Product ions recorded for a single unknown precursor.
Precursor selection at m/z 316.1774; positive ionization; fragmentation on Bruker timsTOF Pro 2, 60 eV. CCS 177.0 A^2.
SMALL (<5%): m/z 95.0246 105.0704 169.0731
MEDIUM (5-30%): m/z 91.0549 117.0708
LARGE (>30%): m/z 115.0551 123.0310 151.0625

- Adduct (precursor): [M+H]+
- What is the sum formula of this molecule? C16H21N5O2
- Structure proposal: COCC(C)(NC(=O)c1nc2n(n1)CCCN2)c1ccccc1
